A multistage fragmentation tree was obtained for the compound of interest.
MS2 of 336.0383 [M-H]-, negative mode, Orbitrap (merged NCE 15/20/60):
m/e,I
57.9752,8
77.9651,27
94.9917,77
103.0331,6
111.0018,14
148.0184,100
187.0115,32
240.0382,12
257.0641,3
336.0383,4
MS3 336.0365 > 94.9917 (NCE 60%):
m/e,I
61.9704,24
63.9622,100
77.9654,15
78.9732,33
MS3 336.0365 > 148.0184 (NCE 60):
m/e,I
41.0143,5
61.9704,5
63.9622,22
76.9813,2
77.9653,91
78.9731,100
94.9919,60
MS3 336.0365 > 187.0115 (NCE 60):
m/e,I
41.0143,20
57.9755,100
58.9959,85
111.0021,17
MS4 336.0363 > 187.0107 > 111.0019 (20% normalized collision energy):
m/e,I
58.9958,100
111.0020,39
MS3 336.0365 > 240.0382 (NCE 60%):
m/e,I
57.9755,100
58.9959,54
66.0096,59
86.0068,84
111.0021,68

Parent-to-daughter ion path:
C8H14N7O2S3- -(C5H8N4S2)-> C3H6N3O2S-
C8H14N7O2S3- -(C3H7N3O2S)-> C5H7N4S2- -(CH4N2S)-> C4H3N2S-
C8H14N7O2S3- -(H4N2O2S)-> C8H10N5S2-
- Proposed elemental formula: C8H15N7O2S3
- Can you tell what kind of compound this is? Organoheterocyclic compounds > Azoles > Thiazoles
- Identified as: famotidine
- Suggested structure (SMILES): NC(N)=Nc1nc(CSCCC(N)=NS(N)(=O)=O)cs1
